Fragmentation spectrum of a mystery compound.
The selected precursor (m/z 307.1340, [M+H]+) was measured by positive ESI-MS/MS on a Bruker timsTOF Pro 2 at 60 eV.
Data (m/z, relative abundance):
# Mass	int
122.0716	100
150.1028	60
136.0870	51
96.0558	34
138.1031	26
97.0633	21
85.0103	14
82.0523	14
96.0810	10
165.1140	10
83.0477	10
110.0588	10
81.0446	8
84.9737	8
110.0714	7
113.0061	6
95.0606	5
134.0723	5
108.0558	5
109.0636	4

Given [M+H]+, one obtains M = 307.1340 - 1.0073 = 306.1267 Da.
Of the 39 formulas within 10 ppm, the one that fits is C13H18N6OS (+1.4 ppm, RDBE 8).
Proposed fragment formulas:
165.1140 C8H13N4+, loss of C5H6N2OS
150.1028 C8H12N3+, loss of C5H7N3OS
138.1031 C7H12N3+, loss of C6H7N3OS
136.0870 C7H10N3+, loss of C6H9N3OS
134.0723 C7H8N3+, loss of C6H11N3OS
122.0716 C6H8N3+, loss of C7H11N3OS
110.0714 C5H8N3+, loss of C8H11N3OS
108.0558 C5H6N3+, loss of C8H13N3OS
96.0558 C4H6N3+, loss of C9H13N3OS
Substructure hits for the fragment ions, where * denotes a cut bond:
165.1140 *NCc1nnc2n1CCCCC2
150.1028 *Cc1nnc2n1CCCCC2
138.1031 *c1nnc2n1CCCCC2
136.0870 *c1nnc2n1CCCCC2
Final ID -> CCc1nnsc1C(=O)NCc1nnc2n1CCCCC2 | C13H18N6OS
